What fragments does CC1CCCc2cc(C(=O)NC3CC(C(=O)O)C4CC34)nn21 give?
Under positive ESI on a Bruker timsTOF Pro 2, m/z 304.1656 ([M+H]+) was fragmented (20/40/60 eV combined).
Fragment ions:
• '163.087','999'
• '304.166','300'
• '180.114','238'
• '79.054','137'
• '77.039','75'
• '286.155','51'
• '91.054','31'
• '79.018','23'
